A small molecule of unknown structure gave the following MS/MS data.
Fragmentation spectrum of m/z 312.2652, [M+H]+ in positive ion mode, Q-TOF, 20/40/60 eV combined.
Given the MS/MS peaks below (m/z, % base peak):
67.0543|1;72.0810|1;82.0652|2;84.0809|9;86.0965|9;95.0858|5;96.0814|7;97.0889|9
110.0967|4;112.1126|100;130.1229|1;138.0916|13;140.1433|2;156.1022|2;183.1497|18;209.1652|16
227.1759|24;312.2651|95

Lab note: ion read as [M+H]+, so M = 312.2652 - 1.0073 = 311.2579 Da.
Exam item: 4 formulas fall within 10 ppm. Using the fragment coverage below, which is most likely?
C17H33N3O2 +2.1 ppm, 97%
C10H30FN9O +7.0 ppm, 12%
C12H31F2N7 -9.6 ppm, 4%
C15H32F3N3 +9.9 ppm, 4%
Record: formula C17H33N3O2; mass accuracy +2.1 ppm; RDBE 3; chosen by fragment support.
Diagnostic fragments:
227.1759 C12H23N2O2+, loss of piperidine (C5H11N)
209.1652 C12H21N2O+, loss of C5H13NO
183.1497 C10H19N2O+, loss of C7H15NO
138.0916 C8H12NO+, loss of C9H22N2O
112.1126 C7H14N+, loss of C10H20N2O2
97.0889 C6H11N+, loss of C11H23N2O2
84.0809 C5H10N+, loss of C12H24N2O2; tetrahydropyridinium (piperidine type)
It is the C17H33N3O2 compound drawn as CC(C)(O)C1CCCN1C(=O)NCC(C)(C)N1CCCCC1.
